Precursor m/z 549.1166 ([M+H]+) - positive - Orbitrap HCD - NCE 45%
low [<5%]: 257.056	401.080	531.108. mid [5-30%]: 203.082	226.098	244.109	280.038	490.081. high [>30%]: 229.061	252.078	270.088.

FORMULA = C23H16F8N4O3
SMILES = CNC(=O)c1cc(Oc2ccc(NC(=O)Nc3cc(C(F)(C(F)(F)F)C(F)(F)F)ccc3F)cc2)ccn1
NAME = APS6-45
